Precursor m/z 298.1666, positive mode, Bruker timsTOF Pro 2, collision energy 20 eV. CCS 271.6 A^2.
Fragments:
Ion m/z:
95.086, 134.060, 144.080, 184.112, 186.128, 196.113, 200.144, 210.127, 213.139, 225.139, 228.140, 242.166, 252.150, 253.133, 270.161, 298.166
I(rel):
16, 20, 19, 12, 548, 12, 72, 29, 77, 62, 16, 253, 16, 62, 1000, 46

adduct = [M+H]+
formula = C16H19N5O
smiles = CC12CCCCC1N(C(=O)Cn1cnnn1)c1ccccc12
